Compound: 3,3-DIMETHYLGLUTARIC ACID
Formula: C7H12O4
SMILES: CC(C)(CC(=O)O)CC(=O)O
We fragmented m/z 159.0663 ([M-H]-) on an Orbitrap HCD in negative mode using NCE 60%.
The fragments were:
[41.0029,450] "C2HO-"
[44.9978,1000] "CHO2-"
[59.0134,298] "C2H3O2-"
[115.0759,350] "C6H11O2-"
